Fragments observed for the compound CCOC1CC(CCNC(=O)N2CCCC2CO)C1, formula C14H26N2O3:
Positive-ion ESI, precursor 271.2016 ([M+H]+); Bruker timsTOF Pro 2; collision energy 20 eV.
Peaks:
102.092 / 100% <C5H12NO+>
128.072 / 45% <C6H10NO2+>
225.160 / 39% <C12H21N2O2+>
271.202 / 34% <C14H27N2O3+>
144.139 / 15% <C8H18NO+>
98.097 / 9% <C6H12N+>
84.081 / 6% <C5H10N+>
157.098 / 5% <C7H13N2O2+>
85.065 / 3% <C5H9O+>
